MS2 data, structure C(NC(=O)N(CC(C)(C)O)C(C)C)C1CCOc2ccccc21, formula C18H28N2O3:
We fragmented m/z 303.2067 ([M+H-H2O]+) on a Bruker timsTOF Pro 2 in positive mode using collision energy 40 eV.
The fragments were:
72.081 | 100.0%; 114.128 | 98.1%; 91.055 | 64.9%; 147.081 | 59.3%; 98.061 | 30.3%
119.086 | 20.8%; 132.059 | 14.5%; 70.066 | 12.8%; 107.050 | 12.4%; 190.086 | 6.8%
172.076 | 3.9%; 117.070 | 3.4%; 129.070 | 3.2%; 119.050 | 3.1%
